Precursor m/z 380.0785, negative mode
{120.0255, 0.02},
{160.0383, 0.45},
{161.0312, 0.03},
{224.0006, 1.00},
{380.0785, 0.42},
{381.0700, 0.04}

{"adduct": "[M-H]-", "formula": "C15H18F3NO5S", "groups": "carboxylic acid, sulfonamide, benzene ring, trifluoromethyl", "name": "2-(oxan-4-yl)-3-[3-(trifluoromethyl)benzenesulfonamido]propanoic acid", "smiles": "O=C(O)C(CNS(=O)(=O)c1cccc(C(F)(F)F)c1)C1CCOCC1", "instrument": "Bruker timsTOF Pro 2", "collision_energy": "20/40/60 eV combined", "ccs": "180.9"}
